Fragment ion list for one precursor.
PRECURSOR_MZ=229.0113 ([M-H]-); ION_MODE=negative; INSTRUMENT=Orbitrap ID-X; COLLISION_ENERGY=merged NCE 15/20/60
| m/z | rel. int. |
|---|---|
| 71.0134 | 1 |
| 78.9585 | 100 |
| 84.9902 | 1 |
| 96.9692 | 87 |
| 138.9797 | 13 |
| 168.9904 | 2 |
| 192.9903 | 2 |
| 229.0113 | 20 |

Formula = C5H11O8P
Smiles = O=CC(O)C(O)C(O)COP(=O)(O)O
Name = ribose-5-phosphate
